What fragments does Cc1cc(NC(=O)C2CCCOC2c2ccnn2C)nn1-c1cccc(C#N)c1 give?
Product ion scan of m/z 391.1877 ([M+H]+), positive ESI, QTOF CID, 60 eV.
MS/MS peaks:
• 83.061 — 0.20;
• 94.066 — 0.29;
• 95.061 — 0.78;
• 121.077 — 0.63;
• 122.084 — 0.25;
• 132.069 — 0.20;
• 133.077 — 0.21;
• 142.053 — 0.38;
• 143.060 — 0.20;
• 147.092 — 0.24;
• 155.061 — 0.79;
• 156.059 — 0.33;
• 167.118 — 0.40;
• 182.072 — 0.39;
• 209.083 — 0.29;
• 225.078 — 1.00
CCS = 185.4
